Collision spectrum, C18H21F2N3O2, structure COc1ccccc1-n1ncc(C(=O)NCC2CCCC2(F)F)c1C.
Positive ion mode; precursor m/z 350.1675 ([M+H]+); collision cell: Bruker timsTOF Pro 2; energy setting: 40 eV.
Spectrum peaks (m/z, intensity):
m/z,INTENSITY
79.0548,65
99.0609,104
148.0759,894
174.0790,371
175.0734,81
189.1026,852
200.0585,297
201.0651,165
215.0817,999
244.1084,66
330.1614,114
350.1679,227
Ion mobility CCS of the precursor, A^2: 185.4
